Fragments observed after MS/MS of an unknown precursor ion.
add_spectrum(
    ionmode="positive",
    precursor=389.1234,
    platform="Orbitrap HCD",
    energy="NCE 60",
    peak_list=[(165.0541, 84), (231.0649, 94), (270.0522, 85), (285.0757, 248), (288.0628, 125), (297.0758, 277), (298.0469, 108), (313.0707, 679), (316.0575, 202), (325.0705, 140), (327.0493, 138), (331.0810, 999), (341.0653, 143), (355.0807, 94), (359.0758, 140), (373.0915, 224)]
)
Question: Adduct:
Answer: [M+H]+
Question: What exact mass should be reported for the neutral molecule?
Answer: 388.1158
Question: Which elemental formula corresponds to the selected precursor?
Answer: C20H21O8+
Question: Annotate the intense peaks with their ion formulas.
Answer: 373.0915 C19H17O8+; 359.0758 C18H15O8+; 341.0653 C18H13O7+; 331.0810 C17H15O7+; 327.0493 C17H11O7+; 325.0705 C18H13O6+; 313.0707 C17H13O6+; 297.0758 C17H13O5+
Question: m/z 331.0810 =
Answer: C17H15O7+
Question: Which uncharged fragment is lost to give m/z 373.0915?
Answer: CH4
Question: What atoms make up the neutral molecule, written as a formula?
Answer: C20H20O8
Question: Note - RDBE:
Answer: 11
Question: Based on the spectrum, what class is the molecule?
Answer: Flavonoids
Question: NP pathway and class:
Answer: Shikimates and Phenylpropanoids / Flavonoids / Flavonols
Question: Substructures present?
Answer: phenol; methoxy; benzene ring
Question: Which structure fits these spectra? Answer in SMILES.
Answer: COc1ccc(-c2oc3cc(OC)c(OC)c(O)c3c(=O)c2OC)cc1OC
Question: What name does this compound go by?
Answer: Artemetin
Question: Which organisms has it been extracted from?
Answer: Artemisia annua, Achillea collina and 56 more
